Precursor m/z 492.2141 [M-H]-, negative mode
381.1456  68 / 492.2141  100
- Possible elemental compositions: C20H37ClN5O5P (-1.4 ppm), C28H27N7O2 (-2.5 ppm), C18H36ClF3N5O3P (+3.5 ppm), C15H35N5O13 (-3.6 ppm); 114 CHNOPSFCl formulas within 5 ppm
- Determine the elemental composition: C28H27N7O2
- What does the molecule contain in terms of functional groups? amide; tertiary amine; aniline nitrogen; benzene ring; pyridine; pyrimidine
- Name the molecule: JNK-IN-7
- Enter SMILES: CN(C)CC=CC(=O)Nc1cccc(C(=O)Nc2ccc(Nc3nccc(-c4cccnc4)n3)cc2)c1
- Instrument: Orbitrap ID-X
- Energy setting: NCE 20%
